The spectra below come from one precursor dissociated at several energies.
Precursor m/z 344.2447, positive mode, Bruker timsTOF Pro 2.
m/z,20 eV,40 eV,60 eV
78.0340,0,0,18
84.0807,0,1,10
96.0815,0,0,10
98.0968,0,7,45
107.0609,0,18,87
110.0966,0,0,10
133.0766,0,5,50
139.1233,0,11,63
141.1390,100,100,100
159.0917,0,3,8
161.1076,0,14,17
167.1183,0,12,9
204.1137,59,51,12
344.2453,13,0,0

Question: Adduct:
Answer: [M+H]+
Question: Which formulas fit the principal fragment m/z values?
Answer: 204.1137 C11H14N3O+, 167.1183 C9H15N2O+, 161.1076 C10H13N2+, 141.1390 C8H17N2+, 139.1233 C8H15N2+, 133.0766 C8H9N2+, 107.0609 C6H7N2+, 98.0968 C6H12N+
Question: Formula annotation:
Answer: C19H29N5O
Question: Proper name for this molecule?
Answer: N-[1-(pyridin-2-yl)piperidin-4-yl]-octahydro-1H-pyrido[1,2-a]pyrazine-2-carboxamide
Question: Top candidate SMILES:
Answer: O=C(NC1CCN(c2ccccn2)CC1)N1CCN2CCCCC2C1
